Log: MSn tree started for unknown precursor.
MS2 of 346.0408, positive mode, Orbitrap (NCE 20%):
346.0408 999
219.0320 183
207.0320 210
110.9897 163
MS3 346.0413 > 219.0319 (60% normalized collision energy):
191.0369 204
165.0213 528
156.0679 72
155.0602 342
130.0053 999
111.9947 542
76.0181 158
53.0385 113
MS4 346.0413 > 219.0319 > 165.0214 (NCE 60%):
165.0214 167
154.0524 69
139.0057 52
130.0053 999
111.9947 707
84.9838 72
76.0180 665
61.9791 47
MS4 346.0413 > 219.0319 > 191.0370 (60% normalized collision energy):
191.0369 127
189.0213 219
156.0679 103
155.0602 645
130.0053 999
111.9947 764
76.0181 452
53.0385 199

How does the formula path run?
C16H13ClN3O2S+ -(C5H5NOS)-> C11H8ClN2O+ -(C3H2O)-> C8H6ClN2+
C16H13ClN3O2S+ -(C5H5NOS)-> C11H8ClN2O+ -(CO)-> C10H8ClN2+
ADDUCT: [M+H]+
FORMULA: C16H12ClN3O2S
SMILES: O=C(c1ccsc1)N1CCc2nc3ccc(Cl)cn3c(=O)c2C1
